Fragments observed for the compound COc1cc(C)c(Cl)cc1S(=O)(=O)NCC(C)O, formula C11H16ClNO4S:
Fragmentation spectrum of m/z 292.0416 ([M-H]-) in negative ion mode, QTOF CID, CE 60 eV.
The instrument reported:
m/z	интенсивность
61.970	2
63.963	31
64.970	16
77.966	100
78.973	5
79.980	6
125.016	17
141.010	6
141.013	4
155.015	8
155.998	6
201.974	5
